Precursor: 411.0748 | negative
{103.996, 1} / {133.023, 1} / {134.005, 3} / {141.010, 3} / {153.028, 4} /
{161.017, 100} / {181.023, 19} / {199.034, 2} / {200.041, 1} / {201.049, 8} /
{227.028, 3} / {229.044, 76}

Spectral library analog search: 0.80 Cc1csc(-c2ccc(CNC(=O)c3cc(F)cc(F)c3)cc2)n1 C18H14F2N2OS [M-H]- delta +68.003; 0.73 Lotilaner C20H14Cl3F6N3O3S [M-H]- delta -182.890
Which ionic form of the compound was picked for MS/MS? [M-H]-
What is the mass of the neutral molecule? 412.0817
From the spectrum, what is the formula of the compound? C17H15F3N4O3S
Annotate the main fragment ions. 229.044 C12H9N2OS-, 181.023 C5H4F3N2O2-, 161.017 C5H3F2N2O2-, 153.028 C4H4F3N2O-, 141.010 C5H2FN2O2-
Identify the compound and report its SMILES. Cc1nc(-c2ccco2)nc2sc(C(=O)NCC(=O)NCC(F)(F)F)c(C)c12
Instrument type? Bruker timsTOF Pro 2
Energy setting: 40 eV
Collision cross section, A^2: 197.0
